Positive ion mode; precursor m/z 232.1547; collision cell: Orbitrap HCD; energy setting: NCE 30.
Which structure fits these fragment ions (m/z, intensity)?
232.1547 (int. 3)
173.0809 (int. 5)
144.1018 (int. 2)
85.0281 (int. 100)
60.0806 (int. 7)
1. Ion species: [M]+
2. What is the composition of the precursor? C11H22NO4+
3. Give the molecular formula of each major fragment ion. 173.0809 C8H13O4+, 85.0281 C4H5O2+, 60.0806 C3H10N+
4. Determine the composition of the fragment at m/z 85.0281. C4H5O2+
5. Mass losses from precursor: C3H9N (trimethylamine) to 173.0809
6. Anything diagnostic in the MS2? 85.0281 = acylcarnitine marker, 60.0806 = protonated trimethylamine
7. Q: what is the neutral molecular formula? C11H22NO4+
8. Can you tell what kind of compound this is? Fatty acid esters
9. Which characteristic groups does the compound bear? carboxylic acid; ester; quaternary ammonium
10. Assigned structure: CC(C)C(=O)OC(CC(=O)O)C[N+](C)(C)C
11. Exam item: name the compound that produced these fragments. Isobutyryl-L-carnitine
